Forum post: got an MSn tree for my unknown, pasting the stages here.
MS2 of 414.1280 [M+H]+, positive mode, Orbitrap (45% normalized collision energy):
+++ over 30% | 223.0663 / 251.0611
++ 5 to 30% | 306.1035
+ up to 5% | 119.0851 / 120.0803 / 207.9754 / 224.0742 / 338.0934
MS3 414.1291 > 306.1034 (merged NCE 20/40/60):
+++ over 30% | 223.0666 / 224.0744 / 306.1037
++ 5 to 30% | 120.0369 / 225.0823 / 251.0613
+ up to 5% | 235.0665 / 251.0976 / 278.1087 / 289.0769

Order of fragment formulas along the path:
C21H21FN3O3S+ -(C3H8O2S)-> C18H13FN3O+
1. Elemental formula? C21H20FN3O3S
2. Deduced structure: COC(=O)C(CCSC)NC(=O)c1cc(-c2ccccn2)nc2cc(F)ccc12
